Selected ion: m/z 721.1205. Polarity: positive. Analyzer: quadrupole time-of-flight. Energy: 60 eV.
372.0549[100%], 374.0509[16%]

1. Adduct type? [2M+Na]+
2. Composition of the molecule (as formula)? C13H19NO6S2
3. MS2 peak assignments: 372.0549 C13H19NNaO6S2+
